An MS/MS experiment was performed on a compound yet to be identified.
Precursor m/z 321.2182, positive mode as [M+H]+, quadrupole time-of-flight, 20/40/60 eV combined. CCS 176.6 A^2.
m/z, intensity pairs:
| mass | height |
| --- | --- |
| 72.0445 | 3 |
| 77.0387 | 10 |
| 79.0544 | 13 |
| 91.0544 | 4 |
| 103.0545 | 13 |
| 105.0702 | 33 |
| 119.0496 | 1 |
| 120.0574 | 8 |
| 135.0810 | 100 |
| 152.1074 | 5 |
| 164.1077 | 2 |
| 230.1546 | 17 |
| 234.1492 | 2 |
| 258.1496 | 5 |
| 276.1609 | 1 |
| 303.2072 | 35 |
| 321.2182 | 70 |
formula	C18H28N2O3
smiles	COc1ccc(CCN2CCCC(O)(CC(=O)N(C)C)C2)cc1
